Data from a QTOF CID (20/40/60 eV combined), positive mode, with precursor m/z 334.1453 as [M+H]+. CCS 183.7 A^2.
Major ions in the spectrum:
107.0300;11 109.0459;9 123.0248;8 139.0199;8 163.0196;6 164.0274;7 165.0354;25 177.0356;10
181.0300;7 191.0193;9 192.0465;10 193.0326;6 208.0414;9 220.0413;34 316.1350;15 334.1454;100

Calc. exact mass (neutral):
333.1376
Molecular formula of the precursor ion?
C18H21FNO4+
What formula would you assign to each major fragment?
316.1350 C18H19FNO3+; 220.0413 C11H7FNO3+; 208.0414 C10H7FNO3+; 192.0465 C10H7FNO2+; 165.0354 C9H6FO2+
List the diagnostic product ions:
109.0459 = fluorobenzyl
What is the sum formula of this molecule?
C18H20FNO4
Moieties:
amide; alcohol; benzene ring; aryl fluoride
Structure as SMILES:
CC1(C)CCCC1(O)CNC(=O)c1cc(=O)c2ccc(F)cc2o1
Q: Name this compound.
7-fluoro-N-[(1-hydroxy-2,2-dimethylcyclopentyl)methyl]-4-oxo-4H-chromene-2-carboxamide
